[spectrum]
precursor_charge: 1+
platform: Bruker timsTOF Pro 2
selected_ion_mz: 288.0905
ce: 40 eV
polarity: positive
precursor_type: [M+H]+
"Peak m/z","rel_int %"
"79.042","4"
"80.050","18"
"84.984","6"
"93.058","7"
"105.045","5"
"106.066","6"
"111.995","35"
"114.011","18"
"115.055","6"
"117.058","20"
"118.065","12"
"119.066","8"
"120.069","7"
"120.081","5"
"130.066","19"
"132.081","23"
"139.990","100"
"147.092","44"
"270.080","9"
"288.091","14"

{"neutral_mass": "287.0825", "formula": "C15H14ClN3O", "precursor_ion": "C15H15ClN3O+", "fragments": "147.092 C9H11N2+, 139.990 C6H3ClNO+, 132.081 C9H10N+, 117.058 C8H7N+, 111.995 C5H3ClN+", "groups": "amide; pyridine; pyrrolidine; aryl chloride", "smiles": "O=C(c1ccncc1Cl)N1CCCC1c1cccnc1"}
